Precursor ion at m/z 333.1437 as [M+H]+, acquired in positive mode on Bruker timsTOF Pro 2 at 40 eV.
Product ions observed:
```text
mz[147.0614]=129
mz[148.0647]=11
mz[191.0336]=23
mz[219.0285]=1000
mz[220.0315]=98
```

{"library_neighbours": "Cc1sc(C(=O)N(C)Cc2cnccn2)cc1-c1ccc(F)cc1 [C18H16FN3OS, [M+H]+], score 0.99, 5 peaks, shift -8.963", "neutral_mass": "332.1359", "formula": "C18H21FN2OS", "precursor_ion": "C18H22FN2OS+", "fragments": "219.0285 C12H8FOS+", "smiles": "CNCC1CCN(C(=O)c2cc(C)c(-c3ccc(F)cc3)s2)C1"}
